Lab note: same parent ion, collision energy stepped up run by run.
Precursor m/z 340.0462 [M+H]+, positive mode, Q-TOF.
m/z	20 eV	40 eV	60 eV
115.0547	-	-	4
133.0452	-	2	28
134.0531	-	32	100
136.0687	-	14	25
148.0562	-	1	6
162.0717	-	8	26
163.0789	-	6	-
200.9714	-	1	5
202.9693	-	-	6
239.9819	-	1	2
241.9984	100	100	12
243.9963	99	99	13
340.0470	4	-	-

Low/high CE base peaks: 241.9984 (C10H10BrFN+) / 134.0531 (C9H7F+).
Which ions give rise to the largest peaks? 241.9984 C10H10BrFN+, 162.0717 C10H9FN+, 136.0687 C9H9F+, 134.0531 C9H7F+, 133.0452 C9H6F+. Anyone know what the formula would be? C14H15BrFN3O. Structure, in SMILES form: CCc1nnc(CN2CCc3c(Br)ccc(F)c3C2)o1. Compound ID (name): 5-bromo-2-[(5-ethyl-1,3,4-oxadiazol-2-yl)methyl]-8-fluoro-1,2,3,4-tetrahydroisoquinoline.
